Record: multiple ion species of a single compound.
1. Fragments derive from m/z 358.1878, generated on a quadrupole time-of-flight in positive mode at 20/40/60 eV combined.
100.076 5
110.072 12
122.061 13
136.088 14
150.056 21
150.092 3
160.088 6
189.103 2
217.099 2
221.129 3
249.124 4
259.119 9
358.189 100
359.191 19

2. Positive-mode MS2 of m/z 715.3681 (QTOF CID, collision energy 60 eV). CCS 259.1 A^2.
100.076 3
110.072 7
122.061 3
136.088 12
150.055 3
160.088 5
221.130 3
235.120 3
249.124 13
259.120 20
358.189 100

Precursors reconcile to 357.1805 from 358.1878 as [M+H]+; 357.1804 from 715.3681 as [2M+H]+.
1. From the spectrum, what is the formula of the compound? C18H23N5O3
2. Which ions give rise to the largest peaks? from the [M+H]+ precursor, 160.088 C9H10N3+; 150.056 C8H8NO2+; 136.088 C7H10N3+; 122.061 C7H8NO+; 110.072 C5H8N3+
3. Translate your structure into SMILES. COC1CC(c2nnc3n2CCC3)N(C(=O)c2noc3c2CCCC3)C1
